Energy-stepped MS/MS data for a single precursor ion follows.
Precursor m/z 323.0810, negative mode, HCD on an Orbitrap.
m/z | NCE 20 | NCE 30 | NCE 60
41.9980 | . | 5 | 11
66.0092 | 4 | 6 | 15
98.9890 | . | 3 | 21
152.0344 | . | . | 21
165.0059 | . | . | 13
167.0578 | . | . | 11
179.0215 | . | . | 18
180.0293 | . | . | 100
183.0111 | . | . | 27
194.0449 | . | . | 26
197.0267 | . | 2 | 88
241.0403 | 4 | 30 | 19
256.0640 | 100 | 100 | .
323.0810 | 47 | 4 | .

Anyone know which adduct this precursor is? [M-H]-. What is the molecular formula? C13H16N4O4S. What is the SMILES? COc1cc(NC(=O)CSc2cn[nH]n2)cc(OC)c1OC. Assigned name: 2-(1H-1,2,3-triazol-5-ylsulfanyl)-N-(3,4,5-trimethoxyphenyl)acetamide.
